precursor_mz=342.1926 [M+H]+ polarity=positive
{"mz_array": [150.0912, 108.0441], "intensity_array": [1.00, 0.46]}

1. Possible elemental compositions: C18H23N5O2 (+0.4 ppm), C14H28FNO7 (+1.0 ppm), C15H27ClF3N3 (+2.2 ppm), C13H24ClN9 (+2.9 ppm); 17 CHNOPSFCl formulas within 5 ppm
2. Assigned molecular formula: C18H23N5O2
3. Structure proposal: CCCOc1ccc(CN2CCN(C(=O)c3cnccn3)CC2)cn1
4. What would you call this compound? 2-{4-[(6-PROPOXYPYRIDIN-3-YL)METHYL]PIPERAZINE-1-CARBONYL}PYRAZINE
5. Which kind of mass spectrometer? Orbitrap ID-X
6. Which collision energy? NCE 20
